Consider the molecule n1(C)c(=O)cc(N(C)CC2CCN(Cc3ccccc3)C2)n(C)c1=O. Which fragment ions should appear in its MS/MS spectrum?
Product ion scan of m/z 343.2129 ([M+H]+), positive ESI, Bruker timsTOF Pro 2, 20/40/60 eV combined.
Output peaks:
- Major, >30%: 91.055 [C7H7+] 141.066 [C6H9N2O2+] 160.113 [C11H14N+]
- Moderate, 5-30%: 84.045 174.128 [C12H16N+] 343.212 [C19H27N4O2+]
- Minor, <5%: 65.039 [C5H5+] 68.050 [C4H6N+] 84.081 [C5H10N+] 143.086 [C11H11+] 172.113 [C12H14N+] 236.140 [C12H18N3O2+] 300.171 [C17H22N3O2+]
